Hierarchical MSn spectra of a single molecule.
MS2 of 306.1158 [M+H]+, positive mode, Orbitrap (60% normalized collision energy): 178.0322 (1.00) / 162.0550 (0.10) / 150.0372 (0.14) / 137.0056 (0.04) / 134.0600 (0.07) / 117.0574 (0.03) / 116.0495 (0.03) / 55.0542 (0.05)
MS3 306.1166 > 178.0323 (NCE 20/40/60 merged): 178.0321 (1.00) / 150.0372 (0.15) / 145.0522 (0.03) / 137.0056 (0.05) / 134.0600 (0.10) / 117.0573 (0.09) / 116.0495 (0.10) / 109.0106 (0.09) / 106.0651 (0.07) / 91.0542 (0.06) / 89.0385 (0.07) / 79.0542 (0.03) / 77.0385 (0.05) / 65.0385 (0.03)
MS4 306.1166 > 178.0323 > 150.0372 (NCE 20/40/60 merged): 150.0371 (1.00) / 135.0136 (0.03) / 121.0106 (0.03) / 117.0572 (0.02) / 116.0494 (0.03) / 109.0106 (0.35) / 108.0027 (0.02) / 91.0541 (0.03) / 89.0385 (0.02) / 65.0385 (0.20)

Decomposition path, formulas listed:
C16H20NO3S+ -(C7H12O2)-> C9H8NOS+ -(CO)-> C8H8NS+
Formula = C16H19NO3S
Smiles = Cn1c(=O)c([S+]([O-])C2CCCCC2)c(O)c2ccccc21
Name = 3-(cyclohexylsulfinyl)-4-hydroxy-1-methyl-2(1H)-quinolinone
